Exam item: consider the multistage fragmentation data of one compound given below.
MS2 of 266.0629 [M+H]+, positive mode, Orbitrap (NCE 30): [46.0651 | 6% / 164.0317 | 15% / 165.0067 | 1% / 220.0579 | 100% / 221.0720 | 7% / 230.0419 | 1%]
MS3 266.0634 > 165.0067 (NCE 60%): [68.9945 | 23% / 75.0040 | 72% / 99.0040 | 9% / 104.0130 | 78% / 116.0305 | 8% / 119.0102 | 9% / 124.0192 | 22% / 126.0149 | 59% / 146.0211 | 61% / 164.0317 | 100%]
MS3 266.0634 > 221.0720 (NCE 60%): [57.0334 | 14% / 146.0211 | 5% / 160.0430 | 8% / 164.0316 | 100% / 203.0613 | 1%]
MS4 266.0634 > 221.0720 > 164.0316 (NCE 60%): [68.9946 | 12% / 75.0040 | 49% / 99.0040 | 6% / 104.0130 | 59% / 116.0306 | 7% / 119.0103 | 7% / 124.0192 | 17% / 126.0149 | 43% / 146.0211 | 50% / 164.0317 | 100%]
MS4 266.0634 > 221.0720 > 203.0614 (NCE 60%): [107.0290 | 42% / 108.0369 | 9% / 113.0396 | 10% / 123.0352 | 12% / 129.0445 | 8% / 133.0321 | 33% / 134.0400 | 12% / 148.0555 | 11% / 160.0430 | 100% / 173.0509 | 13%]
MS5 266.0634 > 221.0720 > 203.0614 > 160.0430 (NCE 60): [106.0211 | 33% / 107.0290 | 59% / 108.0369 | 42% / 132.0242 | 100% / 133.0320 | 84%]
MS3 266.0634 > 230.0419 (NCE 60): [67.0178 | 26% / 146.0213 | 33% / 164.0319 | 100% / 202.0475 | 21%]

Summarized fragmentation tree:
C10H11F3NO4+ -(H4O2)-> C10H7F3NO2+
- what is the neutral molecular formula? C10H10F3NO4
- SMILES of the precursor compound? CC(O)(Cn1cc(C(F)(F)F)ccc1=O)C(=O)O
